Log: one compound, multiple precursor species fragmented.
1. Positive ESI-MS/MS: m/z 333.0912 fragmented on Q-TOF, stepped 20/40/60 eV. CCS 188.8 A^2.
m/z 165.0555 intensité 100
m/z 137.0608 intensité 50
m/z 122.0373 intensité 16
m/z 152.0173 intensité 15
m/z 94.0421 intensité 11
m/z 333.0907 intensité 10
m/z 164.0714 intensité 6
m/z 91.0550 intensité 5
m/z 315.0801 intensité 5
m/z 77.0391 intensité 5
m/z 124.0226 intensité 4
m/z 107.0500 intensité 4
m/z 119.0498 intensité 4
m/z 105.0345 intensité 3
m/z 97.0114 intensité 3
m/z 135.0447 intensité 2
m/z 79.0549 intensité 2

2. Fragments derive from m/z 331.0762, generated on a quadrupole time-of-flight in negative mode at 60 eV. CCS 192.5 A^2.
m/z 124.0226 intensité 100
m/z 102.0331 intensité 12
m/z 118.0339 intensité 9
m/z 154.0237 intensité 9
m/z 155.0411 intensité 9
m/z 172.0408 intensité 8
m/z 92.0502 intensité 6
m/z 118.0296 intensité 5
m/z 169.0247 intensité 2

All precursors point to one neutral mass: 332.0839 from 333.0912 as [M+H]+, 332.0835 from 331.0762 as [M-H]-.
Which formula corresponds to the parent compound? C16H16N2O4S
Exercise: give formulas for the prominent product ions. from the [M-H]- precursor, 172.0408 C10H6NO2-; 124.0226 C6H6NS-; 118.0296 C7H4NO-; 102.0331 C7H4N-
Deduced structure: COc1cc(CNC(=O)c2csc(C3CC3)n2)ccc1C(=O)O
